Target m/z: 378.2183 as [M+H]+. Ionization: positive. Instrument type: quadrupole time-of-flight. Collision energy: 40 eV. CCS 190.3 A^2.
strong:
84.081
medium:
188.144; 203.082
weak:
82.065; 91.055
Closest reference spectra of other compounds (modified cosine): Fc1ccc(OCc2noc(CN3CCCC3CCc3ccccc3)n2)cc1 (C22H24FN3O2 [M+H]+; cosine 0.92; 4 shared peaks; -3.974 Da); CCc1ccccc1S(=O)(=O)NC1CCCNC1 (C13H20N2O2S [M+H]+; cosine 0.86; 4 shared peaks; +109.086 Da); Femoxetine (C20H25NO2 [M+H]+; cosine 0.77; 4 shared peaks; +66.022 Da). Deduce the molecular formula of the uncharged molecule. C23H27N3O2. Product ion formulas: 203.082 C11H11N2O2+; 188.144 C13H18N+; 84.081 C5H10N+. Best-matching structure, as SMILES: CCn1c(CN2CCCC2CCc2ccccc2)nc2cc(C(=O)O)ccc21.
